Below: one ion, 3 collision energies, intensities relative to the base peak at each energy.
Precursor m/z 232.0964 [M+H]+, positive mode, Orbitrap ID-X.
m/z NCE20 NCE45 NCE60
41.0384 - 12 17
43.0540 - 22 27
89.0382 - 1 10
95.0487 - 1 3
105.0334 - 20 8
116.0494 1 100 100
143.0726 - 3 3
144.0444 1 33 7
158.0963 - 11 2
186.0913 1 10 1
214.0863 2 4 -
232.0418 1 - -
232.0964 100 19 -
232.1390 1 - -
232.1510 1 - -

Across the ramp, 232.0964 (C13H14NO3+) is the base peak at the low end and 116.0494 (C8H6N+) at the high end.
Determine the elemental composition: C13H13NO3
Putative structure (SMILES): CC(C)c1oc(-c2ccccc2)nc1C(=O)O
Structure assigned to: 2-phenyl-5-(propan-2-yl)-1,3-oxazole-4-carboxylic acid
